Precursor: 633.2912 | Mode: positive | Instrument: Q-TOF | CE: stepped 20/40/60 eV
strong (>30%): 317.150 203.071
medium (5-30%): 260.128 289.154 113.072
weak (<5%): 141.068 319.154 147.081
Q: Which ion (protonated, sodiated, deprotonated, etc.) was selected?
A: [2M+H]+
Q: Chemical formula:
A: C17H20N2O4
Q: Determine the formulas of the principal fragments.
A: 317.150 C17H21N2O4+; 260.128 C15H18NO3+; 203.071 C12H11O3+
Q: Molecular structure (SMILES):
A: COc1cc(C)cc2c(C)c(C(=O)N3CC(=O)NC(C)C3)oc12
Q: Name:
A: 4-(7-methoxy-3,5-dimethyl-1-benzofuran-2-carbonyl)-6-methylpiperazin-2-one
